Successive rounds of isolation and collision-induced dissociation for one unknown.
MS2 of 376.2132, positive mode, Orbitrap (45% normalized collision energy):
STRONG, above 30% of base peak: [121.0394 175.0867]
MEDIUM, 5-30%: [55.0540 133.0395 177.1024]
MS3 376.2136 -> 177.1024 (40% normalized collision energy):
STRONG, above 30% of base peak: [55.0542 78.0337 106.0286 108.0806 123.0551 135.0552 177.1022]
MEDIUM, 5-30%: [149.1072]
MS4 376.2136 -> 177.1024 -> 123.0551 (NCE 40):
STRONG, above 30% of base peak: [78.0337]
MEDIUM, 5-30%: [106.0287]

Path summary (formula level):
C22H26N5O+ -(C12H13N3)-> C10H13N2O+ -(C4H6)-> C6H7N2O+
Adduct: [M+H]+
Formula: C22H25N5O
Smiles: O=C(c1ccc(NCC2CC2)nc1)N1CCC(c2c[nH]c3ncccc23)CC1
